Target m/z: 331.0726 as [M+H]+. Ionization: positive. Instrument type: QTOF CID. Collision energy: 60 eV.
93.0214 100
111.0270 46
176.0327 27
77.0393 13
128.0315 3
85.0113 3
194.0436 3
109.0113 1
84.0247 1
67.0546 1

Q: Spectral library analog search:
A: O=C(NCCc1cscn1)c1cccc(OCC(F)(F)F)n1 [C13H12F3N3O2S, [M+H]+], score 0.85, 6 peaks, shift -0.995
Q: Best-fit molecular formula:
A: C14H13F3N2O2S
Q: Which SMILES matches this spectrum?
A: O(CC(F)(F)F)c1cccc(C(=O)NCCc2cccs2)n1
